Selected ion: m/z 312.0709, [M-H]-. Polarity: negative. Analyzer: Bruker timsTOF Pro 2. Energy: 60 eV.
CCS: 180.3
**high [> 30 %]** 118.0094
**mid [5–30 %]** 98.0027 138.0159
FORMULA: C15H9F2N5O
FRAGMENTS: 138.0159 C7H2F2N-; 118.0094 C7HFN-; 98.0027 C7N-
RDBE: 13
SMILES: Cn1[nH]cc2c(=NC(=O)c3c(F)cc(C#N)cc3F)ccnc1-2
NAME: 4-cyano-2,6-difluoro-N-{1-methyl-1H,2H,4H-pyrazolo[3,4-b]pyridin-4-ylidene}benzamide
